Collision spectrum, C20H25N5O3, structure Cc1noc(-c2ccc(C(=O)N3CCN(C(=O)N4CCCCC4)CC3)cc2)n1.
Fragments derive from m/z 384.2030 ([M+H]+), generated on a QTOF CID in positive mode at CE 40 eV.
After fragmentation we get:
69.070 ... 4; 103.018 ... 4; 112.076 ... 100; 159.056 ... 13; 187.051 ... 68
CCS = 193.8
